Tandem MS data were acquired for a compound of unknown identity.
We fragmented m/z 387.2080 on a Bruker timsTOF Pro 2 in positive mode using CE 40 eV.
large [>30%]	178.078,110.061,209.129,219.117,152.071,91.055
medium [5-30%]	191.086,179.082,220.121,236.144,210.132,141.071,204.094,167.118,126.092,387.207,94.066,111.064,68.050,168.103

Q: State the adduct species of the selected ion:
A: [M+H]+
Q: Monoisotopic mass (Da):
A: 386.1994
Q: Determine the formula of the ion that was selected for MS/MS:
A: C25H27N2O2+
Q: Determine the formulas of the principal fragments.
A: 209.129 C11H17N2O2+, 178.078 C14H10+, 110.061 C6H8NO+
Q: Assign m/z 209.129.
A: C11H17N2O2+
Q: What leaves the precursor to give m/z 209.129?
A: C14H10
Q: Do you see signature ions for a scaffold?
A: 91.055 = benzyl/tropylium
Q: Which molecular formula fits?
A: C25H26N2O2
Q: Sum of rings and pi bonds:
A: 14
Q: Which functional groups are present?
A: amide, benzene ring
Q: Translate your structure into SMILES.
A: Cc1noc(C)c1CCC(=O)NCC1CC2c3ccccc3C1c1ccccc12
